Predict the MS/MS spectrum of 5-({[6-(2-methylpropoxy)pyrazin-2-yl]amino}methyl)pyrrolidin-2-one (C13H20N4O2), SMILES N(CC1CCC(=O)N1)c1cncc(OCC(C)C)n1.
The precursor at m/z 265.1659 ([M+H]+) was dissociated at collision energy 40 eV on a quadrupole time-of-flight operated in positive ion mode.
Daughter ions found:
* (164.083,100) [C8H10N3O+]
* (98.060,25) [C5H8NO+]
* (120.056,25) [C6H6N3+]
* (112.051,20) [C4H6N3O+]
* (150.066,17) [C7H8N3O+]
* (192.078,17) [C9H10N3O2+]
* (108.056,12) [C5H6N3+]
* (138.066,12) [C6H8N3O+]
